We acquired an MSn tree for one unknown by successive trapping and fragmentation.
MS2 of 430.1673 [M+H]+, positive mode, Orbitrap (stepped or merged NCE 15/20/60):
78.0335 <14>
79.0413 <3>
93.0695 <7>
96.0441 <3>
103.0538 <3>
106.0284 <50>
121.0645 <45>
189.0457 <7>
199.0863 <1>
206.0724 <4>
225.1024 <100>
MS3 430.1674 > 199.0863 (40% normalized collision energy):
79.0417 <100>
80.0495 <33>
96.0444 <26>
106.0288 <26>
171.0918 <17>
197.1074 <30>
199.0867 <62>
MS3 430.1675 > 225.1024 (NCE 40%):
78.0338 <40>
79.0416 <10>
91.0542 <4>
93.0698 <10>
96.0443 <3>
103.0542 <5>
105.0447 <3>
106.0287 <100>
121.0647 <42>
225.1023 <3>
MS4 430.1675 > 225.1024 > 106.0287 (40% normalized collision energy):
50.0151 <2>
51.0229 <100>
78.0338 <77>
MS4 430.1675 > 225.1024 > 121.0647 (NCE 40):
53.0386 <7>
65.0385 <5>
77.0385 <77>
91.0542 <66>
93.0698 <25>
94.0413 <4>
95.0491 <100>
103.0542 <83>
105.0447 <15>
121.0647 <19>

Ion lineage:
C24H21FN5O2+ -(C12H10FN3O)-> C12H11N2O+
C24H21FN5O2+ -(C10H8FN3O)-> C14H13N2O+ -(C8H9N)-> C6H4NO+
Formula: C24H20FN5O2
Smiles: c1cccc(F)c1-c1[nH]ncc1C(=O)NC(C)c1ccc(NC(=O)c2ccncc2)cc1
